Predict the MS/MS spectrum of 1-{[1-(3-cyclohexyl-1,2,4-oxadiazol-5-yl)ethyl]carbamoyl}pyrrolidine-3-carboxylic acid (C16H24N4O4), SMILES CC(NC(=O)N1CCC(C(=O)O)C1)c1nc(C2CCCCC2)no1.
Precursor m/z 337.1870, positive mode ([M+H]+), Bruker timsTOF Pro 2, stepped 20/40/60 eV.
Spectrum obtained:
+++ (above 30% of base peak):
70.065 [C4H8N+]	98.060 [C5H8NO+]	116.071 [C5H10NO2+]	125.107 [C7H13N2+]	142.050 [C6H8NO3+]	151.087 [C8H11N2O+]	185.092 [C8H13N2O3+]	222.124 [C11H16N3O2+]	337.187 [C16H25N4O4+]
++ (5-30%):
68.050 [C4H6N+]	69.034 [C4H5O+]	96.045 [C5H6NO+]	108.081	114.055 [C5H8NO2+]	124.039 [C6H6NO2+]	196.145 [C10H18N3O+]	213.087
+ (below 5%):
83.086 [C6H11+]	97.041 [C4H5N2O+]	151.123 [C9H15N2+]
Collision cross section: 184.9
